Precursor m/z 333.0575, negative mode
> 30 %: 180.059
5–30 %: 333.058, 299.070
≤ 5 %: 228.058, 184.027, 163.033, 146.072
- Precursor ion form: [M-H]-
- Theoretical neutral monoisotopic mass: 334.0655
- MolecularFormula: C15H15ClN4OS
- Can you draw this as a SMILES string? Cc1ccc(NC(=S)NNC(=O)Nc2ccc(Cl)cc2)cc1
- Which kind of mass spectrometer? Orbitrap ID-X
- CE: NCE 15
